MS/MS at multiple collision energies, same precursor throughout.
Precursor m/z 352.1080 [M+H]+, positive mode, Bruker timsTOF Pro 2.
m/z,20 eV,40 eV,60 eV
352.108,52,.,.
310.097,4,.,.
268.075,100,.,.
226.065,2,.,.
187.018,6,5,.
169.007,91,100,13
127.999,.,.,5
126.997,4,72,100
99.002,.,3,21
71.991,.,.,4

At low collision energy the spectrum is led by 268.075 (C11H14N3O3S+); at high energy, 126.997 (C4H3N2OS+) takes over.
FRAGMENTS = 268.075 C11H14N3O3S+; 169.007 C6H5N2O2S+; 126.997 C4H3N2OS+; 99.002 C3H3N2S+
FORMULA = C14H17N5O4S
SMILES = s1cc(C(=O)N2CC(OC)CC2c2nc(C)no2)nc1NC(C)=O
